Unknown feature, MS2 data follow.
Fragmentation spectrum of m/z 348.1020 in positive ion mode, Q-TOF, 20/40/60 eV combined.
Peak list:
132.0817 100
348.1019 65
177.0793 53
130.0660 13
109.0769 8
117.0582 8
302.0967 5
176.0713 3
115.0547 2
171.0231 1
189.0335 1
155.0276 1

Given [M+H]+, one obtains M = 348.1020 - 1.0073 = 347.0947 Da.
Mass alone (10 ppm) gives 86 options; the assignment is C16H17N3O4S, error +2.2 ppm, RDBE 10.
Formulas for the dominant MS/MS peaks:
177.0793 C10H11NO2+, loss of C6H7N2O2S
132.0817 C9H10N+, loss of C7H8N2O4S
130.0660 C9H8N+, loss of C7H10N2O4S
117.0582 C8H7N+, loss of C8H11N2O4S
109.0769 C6H9N2+, loss of C10H9NO4S
Annotated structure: 1-{5H,6H,7H-pyrrolo[1,2-a]imidazole-3-sulfonyl}-1,2,3,4-tetrahydroquinoline-4-carboxylic acid (C16H17N3O4S), O=C(O)C1CCN(S(=O)(=O)c2cnc3n2CCC3)c2ccccc21
